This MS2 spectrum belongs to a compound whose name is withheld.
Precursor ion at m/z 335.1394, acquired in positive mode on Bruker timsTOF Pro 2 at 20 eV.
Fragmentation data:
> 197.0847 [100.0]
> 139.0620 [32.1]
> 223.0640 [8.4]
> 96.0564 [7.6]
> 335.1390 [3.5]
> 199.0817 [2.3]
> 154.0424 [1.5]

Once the [M+H]+ adduct is accounted for, M = 335.1394 - 1.0073 = 334.1321 Da.
Elemental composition C15H19ClN6O (+3.7 ppm, RDBE 9), picked from 65 formulas within 10 ppm.
Here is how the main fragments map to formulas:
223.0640 C11H12ClN2O+, loss of C4H8N4
197.0847 C10H14ClN2+, loss of C5H6N4O
139.0620 C5H7N4O+, loss of C10H13ClN2
96.0564 C4H6N3+, loss of C11H14ClN3O
Product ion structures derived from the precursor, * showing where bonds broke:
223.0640 *C(=O)N1CCN(c2ccccc2Cl)CC1
197.0847 *N1CCN(c2ccccc2Cl)CC1
139.0620 *C(=O)NCc1ncn(C)n1
96.0564 *Cc1ncn(C)n1
Hit: 4-(2-chlorophenyl)-N-[(1-methyl-1H-1,2,4-triazol-3-yl)methyl]piperazine-1-carboxamide, C15H19ClN6O, Cn1cnc(CNC(=O)N2CCN(c3ccccc3Cl)CC2)n1
